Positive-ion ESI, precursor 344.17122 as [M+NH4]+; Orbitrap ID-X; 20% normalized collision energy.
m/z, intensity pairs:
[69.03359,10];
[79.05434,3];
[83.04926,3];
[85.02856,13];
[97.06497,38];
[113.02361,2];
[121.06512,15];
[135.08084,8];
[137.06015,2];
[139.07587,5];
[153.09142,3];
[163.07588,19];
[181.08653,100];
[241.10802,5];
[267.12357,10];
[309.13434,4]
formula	C16H22O7
groups	ester; lactone; alcohol
smiles	C(=CC)C(=O)OC1C=CC(O)C(OC(C)=O)CCC(=O)OC1C
name	[(4E)-7-acetyloxy-6-hydroxy-2-methyl-10-oxo-2,3,6,7,8,9-hexahydrooxecin-3-yl] (E)-but-2-enoate
